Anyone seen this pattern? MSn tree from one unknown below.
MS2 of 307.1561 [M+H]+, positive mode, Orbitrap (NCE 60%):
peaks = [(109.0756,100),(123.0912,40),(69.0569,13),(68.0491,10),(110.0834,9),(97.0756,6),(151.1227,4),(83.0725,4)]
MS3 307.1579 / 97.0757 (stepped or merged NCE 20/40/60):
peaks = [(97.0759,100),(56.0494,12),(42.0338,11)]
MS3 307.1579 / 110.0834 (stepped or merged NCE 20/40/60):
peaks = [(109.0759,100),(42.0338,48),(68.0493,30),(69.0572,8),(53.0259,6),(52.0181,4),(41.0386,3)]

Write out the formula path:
C17H24ClN2O+, minus C12H15ClO gives C5H9N2+
C17H24ClN2O+, minus C11H14ClO gives C6H10N2+
1. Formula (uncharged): C17H23ClN2O
2. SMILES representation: Cc1ccc(OCCCCCc2c(C)n[nH]c2C)c(Cl)c1
3. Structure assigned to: 2-chloro-4-methylphenyl 5-(3,5-dimethyl-1H-pyrazol-4-yl)pentyl ether
